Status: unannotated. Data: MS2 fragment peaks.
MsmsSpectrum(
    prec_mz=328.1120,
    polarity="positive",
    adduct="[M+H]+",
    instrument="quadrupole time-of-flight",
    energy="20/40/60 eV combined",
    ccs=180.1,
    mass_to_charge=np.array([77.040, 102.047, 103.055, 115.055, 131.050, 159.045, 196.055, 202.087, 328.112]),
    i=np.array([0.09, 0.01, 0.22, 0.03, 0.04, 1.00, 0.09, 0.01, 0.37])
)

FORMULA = C17H17N3O2S
GROUPS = amide; aniline nitrogen; benzene ring; piperazine; furan; thiazole
NAME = 1-(3-methyl-1-benzofuran-2-carbonyl)-4-(1,3-thiazol-2-yl)piperazine
SMILES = Cc1c(C(=O)N2CCN(c3nccs3)CC2)oc2ccccc12
